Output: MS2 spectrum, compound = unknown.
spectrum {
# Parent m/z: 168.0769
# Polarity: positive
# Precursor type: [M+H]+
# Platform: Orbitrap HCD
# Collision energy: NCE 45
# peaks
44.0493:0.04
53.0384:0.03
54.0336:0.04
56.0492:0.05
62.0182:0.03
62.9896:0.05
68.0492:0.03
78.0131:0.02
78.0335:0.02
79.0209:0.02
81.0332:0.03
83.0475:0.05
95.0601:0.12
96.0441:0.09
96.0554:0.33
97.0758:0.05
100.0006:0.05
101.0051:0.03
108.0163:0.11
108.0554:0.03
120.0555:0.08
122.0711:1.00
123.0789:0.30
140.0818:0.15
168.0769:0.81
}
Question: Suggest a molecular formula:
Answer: C7H9N3O2
Question: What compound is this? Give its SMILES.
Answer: O=C(O)C1CCCc2ncnn21
